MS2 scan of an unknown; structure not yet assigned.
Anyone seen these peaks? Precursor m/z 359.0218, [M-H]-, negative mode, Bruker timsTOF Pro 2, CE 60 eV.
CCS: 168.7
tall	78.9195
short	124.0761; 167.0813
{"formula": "C14H15BrF2N2O2", "groups": "amide; benzene ring; aryl fluoride; aryl bromide", "smiles": "C1CCCC(NC(=O)c2cc(F)c(F)cc2Br)C1C(N)=O", "name": "2-bromo-N-(2-carbamoylcyclohexyl)-4,5-difluorobenzamide"}
